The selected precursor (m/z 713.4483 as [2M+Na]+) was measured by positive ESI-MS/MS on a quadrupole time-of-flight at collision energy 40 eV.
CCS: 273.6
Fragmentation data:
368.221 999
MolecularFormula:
C21H31NO3
Which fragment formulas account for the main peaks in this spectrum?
368.221 C21H31NNaO3+
